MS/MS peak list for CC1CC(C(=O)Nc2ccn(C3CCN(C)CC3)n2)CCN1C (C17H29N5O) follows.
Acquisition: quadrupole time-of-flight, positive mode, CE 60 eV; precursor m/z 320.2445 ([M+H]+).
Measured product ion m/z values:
strong (>30%): 70.065 [C4H8N+] 98.097 [C6H12N+]
medium (5-30%): 82.065 [C5H8N+] 83.073 [C5H9N+] 83.085 [C6H11+] 96.080 [C6H10N+] 140.107 [C8H14NO+]
weak (<5%): 95.062 [C5H7N2+]
CCS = 183.5
